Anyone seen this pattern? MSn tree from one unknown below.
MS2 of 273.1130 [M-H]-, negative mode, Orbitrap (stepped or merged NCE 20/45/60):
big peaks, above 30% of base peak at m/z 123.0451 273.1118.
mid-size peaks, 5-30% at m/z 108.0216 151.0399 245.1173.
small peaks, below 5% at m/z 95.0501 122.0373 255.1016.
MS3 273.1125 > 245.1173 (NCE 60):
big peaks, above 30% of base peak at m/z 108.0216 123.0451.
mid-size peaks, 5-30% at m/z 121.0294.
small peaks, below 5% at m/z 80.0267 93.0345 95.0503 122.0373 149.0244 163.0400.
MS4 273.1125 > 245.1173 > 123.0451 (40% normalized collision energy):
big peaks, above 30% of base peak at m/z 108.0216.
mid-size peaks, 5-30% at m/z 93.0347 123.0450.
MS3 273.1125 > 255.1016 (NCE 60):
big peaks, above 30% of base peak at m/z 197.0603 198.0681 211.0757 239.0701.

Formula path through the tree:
C16H17O4- -(CO)-> C15H17O3- -(C8H10O)-> C7H7O2-
C16H17O4- -(H2O)-> C16H15O3-
Question: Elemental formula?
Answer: C16H18O4
Question: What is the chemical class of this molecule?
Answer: Carbonyl compounds
Question: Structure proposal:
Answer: CC1=C(O)C(=O)C23CC(=O)CCC2C=CC(C)C3C1=O
